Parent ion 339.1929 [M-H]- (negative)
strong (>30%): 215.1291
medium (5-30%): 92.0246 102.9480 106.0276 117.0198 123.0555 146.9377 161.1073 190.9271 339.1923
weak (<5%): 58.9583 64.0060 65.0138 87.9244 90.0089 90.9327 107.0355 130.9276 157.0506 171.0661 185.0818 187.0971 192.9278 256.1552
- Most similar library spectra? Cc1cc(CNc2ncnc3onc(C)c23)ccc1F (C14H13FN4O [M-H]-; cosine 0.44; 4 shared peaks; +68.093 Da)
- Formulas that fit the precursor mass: C10H28N8O3S (-1.0 ppm), C18H24N6O (-2.9 ppm), C20H27F3O (-3.6 ppm); 18 CHNOPSFCl formulas within 5 ppm
- Formula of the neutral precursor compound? C18H24N6O
- Canonical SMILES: CCCC(CCC)C(=O)Nc1c(C#N)cnn1-c1nc(C)cc(C)n1
- Instrument: Orbitrap ID-X
- Which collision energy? NCE 20/30/60 merged
